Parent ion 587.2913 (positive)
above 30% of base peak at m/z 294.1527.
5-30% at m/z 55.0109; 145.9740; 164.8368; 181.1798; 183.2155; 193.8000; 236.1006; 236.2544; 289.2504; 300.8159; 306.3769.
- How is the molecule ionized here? [2M+H]+
- What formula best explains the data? C16H20FNO3
- Instrument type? Bruker timsTOF Pro 2
- CE: 40 eV
- Collision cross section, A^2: 217.5
